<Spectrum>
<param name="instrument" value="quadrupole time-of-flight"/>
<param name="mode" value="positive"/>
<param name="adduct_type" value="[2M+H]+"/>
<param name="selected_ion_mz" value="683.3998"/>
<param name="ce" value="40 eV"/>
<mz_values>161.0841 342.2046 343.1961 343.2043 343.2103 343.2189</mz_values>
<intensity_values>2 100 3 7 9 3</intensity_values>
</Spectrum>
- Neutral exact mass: 341.1964
- Give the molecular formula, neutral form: C17H23N7O
- Major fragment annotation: 342.2046 C17H24N7O+
- DBE: 10
- What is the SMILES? CN1CCOC(CNc2ccnc3c2cnn3C)C1c1cncn1C
